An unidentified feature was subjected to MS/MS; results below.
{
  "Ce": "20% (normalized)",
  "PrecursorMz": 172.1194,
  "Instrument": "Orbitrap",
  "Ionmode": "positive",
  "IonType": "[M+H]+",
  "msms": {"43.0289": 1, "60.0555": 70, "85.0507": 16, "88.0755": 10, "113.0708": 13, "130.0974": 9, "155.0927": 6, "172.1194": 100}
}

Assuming [M+H]+, what neutral mass results? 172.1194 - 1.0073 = 171.1121 Da.
No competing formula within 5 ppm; C6H13N5O fits at +0.7 ppm with RDBE 3.
What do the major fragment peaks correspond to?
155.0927 C6H11N4O+, loss of ammonia (H3N)
113.0708 C5H9N2O+, loss of CH5N3
88.0755 C4H10NO+, loss of C2H4N4
85.0507 C2H5N4+, loss of morpholine (C4H9NO)
60.0555 CH6N3+, loss of C5H8N2O
Which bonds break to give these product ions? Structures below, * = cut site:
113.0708 *C(=N)N1CCOCC1
88.0755 *N1CCOCC1
85.0507 *C(=N)N=C(N)N
60.0555 *N=C(N)N
Can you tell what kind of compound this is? Guanidines
The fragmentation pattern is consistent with C1COCCN1C(=N)N=C(N)N, formula C6H13N5O.
